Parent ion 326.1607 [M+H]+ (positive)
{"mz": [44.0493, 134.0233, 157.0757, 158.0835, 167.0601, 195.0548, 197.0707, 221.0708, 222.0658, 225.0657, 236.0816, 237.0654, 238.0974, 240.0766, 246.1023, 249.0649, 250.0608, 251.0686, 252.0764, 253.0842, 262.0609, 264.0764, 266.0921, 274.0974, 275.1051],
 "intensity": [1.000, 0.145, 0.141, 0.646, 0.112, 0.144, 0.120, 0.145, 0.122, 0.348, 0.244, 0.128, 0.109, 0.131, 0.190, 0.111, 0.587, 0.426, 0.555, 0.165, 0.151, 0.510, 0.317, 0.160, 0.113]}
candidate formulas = C13H24FNO7 (-0.8 ppm), C12H20ClN9 (+1.2 ppm), C17H19N5O2 (-1.4 ppm), C14H25F2NO3S (+3.4 ppm), C14H20FN5O3 (-4.9 ppm); 16 CHNOPSFCl formulas within 5 ppm
formula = C17H19N5O2
fragments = 266.0921 C15H12N3O2+; 264.0764 C15H10N3O2+; 252.0764 C14H10N3O2+; 251.0686 C14H9N3O2+; 250.0608 C14H8N3O2+; 225.0657 C13H9N2O2+; 158.0835 C10H10N2+; 44.0493 C2H6N+
name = Pixantrone
smiles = C(CN)Nc1ccc(NCCN)c2c1C(=O)c1cnccc1C2=O
instrument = Orbitrap ID-X
collision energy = NCE 60%
